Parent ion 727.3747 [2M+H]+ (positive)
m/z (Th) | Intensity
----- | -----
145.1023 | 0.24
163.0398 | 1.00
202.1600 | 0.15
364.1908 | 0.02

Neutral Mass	363.1834
Formula	C23H25NO3
Precursor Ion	C46H51N2O6+
Smiles	Cc1ccccc1C1CC(N(C(=O)c2ccc(CC(=O)O)cc2)C2CC2)C1
Instrument	Bruker timsTOF Pro 2
Collision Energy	60 eV
Ccs	264.1
